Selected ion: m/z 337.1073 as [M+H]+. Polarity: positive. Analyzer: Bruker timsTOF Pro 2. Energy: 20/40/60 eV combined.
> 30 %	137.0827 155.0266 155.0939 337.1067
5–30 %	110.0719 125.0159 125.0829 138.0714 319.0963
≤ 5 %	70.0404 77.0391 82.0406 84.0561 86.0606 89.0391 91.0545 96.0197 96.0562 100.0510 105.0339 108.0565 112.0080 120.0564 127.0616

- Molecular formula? C15H17ClN4O3
- Which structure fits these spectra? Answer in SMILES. COc1cc(CC(=O)NC2CCOC2c2ncn[nH]2)ccc1Cl
- What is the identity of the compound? 2-(4-chloro-3-methoxyphenyl)-N-[(2R,3S)-2-(1H-1,2,4-triazol-5-yl)oxolan-3-yl]acetamide
